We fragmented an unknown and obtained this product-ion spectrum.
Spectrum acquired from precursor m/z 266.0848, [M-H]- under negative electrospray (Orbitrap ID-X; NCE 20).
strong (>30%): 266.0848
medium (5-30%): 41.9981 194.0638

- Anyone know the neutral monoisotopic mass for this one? 267.0929
- Any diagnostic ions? 41.9981 = cyanate
- Identify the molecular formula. C13H17NO3S
- Degree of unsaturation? 6
- Which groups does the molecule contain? carboxylic acid; amide; thiophene
- 2D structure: C(CC(=O)O)NC(=O)c1cc2c(s1)CCCCC2
